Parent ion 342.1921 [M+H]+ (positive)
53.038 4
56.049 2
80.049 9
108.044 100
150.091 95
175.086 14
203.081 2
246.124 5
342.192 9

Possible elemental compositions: C18H23N5O2 (-1.0 ppm), C9H25FN9O2P (-1.4 ppm), C13H23F4N5O (+2.8 ppm), C15H29F2NO3S (+3.5 ppm); 16 CHNOPSFCl formulas within 5 ppm. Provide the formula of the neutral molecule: C18H23N5O2. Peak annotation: 246.124 C13H16N3O2+, 175.086 C10H11N2O+, 150.091 C9H12NO+, 108.044 C6H6NO+, 80.049 C5H6N+. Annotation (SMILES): CCCOc1ccc(CN2CCN(C(=O)c3cnccn3)CC2)cn1. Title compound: 2-{4-[(6-PROPOXYPYRIDIN-3-YL)METHYL]PIPERAZINE-1-CARBONYL}PYRAZINE. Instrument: Orbitrap ID-X. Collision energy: stepped or merged NCE 15/20/30/60.
